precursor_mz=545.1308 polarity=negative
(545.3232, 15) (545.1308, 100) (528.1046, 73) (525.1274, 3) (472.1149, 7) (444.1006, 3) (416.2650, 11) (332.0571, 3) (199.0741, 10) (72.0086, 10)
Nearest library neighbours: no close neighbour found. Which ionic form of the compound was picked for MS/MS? [M-H]-. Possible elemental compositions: C14H28F5N8O3PS2 (-0.5 ppm), C21H33Cl2FN2O7S (+2.1 ppm), C25H22ClF3N6O3 (-2.4 ppm), C25H27N2O10P (-4.1 ppm), C13H25ClF5N10O4P (-4.7 ppm); 344 CHNOPSFCl formulas within 5 ppm. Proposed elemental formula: C25H22ClF3N6O3. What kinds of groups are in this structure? carboxylic acid; primary amine; benzene ring; pyrazole; pyrimidine; trifluoromethyl; aryl chloride. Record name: Telotristat. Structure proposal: Cc1ccn(-c2cc(Cl)ccc2C(Oc2cc(-c3ccc(CC(N)C(=O)O)cc3)nc(N)n2)C(F)(F)F)n1. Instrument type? Orbitrap ID-X. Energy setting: NCE 20%.
